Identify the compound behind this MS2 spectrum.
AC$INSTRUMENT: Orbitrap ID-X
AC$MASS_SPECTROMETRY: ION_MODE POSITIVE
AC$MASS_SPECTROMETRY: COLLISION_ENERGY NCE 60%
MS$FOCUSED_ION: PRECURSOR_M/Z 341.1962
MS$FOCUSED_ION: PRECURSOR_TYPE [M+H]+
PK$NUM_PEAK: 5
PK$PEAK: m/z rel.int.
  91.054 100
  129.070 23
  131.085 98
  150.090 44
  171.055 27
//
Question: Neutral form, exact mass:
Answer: 340.1899
Question: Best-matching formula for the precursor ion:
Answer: C19H25N4O2+
Question: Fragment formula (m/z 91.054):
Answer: C7H7+
Question: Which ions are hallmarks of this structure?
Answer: 91.054 = benzyl/tropylium
Question: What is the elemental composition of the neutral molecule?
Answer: C19H24N4O2
Question: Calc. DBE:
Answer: 10
Question: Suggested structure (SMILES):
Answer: COCc1nc2n(n1)CCCC2NC(=O)C(c1ccccc1)C1CC1
